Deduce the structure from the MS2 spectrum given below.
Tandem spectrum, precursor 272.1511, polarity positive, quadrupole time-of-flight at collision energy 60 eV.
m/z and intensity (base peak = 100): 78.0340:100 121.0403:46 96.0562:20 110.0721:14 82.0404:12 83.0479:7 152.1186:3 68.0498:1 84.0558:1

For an [M+H]+ ion, the uncharged species has mass 272.1511 - 1.0073 = 271.1438 Da.
Formula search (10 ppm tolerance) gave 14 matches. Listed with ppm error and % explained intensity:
C14H17N5O +1.9 ppm, 100%
C11H18FN5O2 -2.3 ppm, 100%
C12H22N3O2P -4.2 ppm, 100%
C13H22ClN3O -4.9 ppm, 77%
C13H21NO5 +6.8 ppm, 77%
Rather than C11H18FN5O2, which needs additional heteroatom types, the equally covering C14H17N5O is selected (+1.9 ppm, RDBE 9).
With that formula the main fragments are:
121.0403 C6H5N2O+, loss of C8H13N3
110.0721 C5H8N3+, loss of C9H10N2O
96.0562 C4H6N3+, loss of C10H12N2O
82.0404 C3H4N3+, loss of C11H14N2O
78.0340 C5H4N+, loss of C9H14N4O
Annotated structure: N-(pyridin-2-yl)-5H,6H,7H,8H,9H,10H-[1,2,4]triazolo[4,3-a]azocine-3-carboxamide (C14H17N5O), O=C(Nc1ccccn1)c1nnc2n1CCCCCC2
